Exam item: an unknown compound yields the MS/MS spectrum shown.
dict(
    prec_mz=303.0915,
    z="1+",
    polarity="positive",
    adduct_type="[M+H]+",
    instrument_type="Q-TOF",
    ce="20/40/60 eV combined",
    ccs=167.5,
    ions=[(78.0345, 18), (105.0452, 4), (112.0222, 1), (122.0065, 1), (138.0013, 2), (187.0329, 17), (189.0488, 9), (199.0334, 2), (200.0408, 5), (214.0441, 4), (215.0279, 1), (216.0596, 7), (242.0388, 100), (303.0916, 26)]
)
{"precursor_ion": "C14H15N4O2S+", "formula": "C14H14N4O2S", "rdbe": "10", "smiles": "O=C(NCCO)Nc1c(-c2cccs2)nc2ccccn12", "name": "3-(2-hydroxyethyl)-1-[2-(thiophen-2-yl)imidazo[1,2-a]pyridin-3-yl]urea"}
